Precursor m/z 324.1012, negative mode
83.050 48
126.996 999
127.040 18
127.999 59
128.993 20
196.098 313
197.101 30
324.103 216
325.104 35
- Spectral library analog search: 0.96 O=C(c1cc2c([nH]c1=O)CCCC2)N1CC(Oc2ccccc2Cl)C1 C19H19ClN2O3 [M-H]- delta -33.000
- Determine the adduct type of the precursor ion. [M-H]-
- neutral_monoisotopic_mass: 325.1081
- Determine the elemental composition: C16H20ClNO4
- For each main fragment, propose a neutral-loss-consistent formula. 196.098 C10H14NO3-, 126.996 C6H4ClO-, 83.050 C5H7O-
- Tentative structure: O=C(O)CCCCC(=O)N1CCC(Oc2cccc(Cl)c2)C1
- Instrument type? Bruker timsTOF Pro 2
- CE: 20 eV
- Collision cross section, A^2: 175.7
